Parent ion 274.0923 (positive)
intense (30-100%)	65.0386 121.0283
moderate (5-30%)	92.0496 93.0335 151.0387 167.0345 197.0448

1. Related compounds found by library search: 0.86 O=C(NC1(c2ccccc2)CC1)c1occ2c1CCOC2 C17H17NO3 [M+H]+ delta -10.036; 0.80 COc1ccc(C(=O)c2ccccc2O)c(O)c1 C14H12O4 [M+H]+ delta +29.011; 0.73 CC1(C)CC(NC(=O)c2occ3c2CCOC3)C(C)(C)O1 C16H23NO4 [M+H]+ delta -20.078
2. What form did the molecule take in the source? [M+H-2H2O]+
3. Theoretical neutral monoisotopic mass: 309.1060
4. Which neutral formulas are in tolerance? C11H19NO9 (+0.6 ppm), C12H23NO4S2 (-2.3 ppm), C12H15N5O5 (-3.8 ppm), C8H11F4N9 (-3.9 ppm); 21 CHNOPSFCl formulas within 5 ppm
5. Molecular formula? C11H19NO9
6. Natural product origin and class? Carbohydrates > Aminosugars and aminoglycosides > Aminosugars
7. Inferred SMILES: CC(=O)NC1C(O)CC(O)(C(=O)O)OC1C(O)C(O)CO
8. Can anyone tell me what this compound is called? N-acetylneuraminic acid
9. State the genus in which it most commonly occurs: Homo
10. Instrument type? Orbitrap ID-X, MSn scans merged into one pseudo-MS2
11. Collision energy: stepped or merged NCE 20/30/40/60
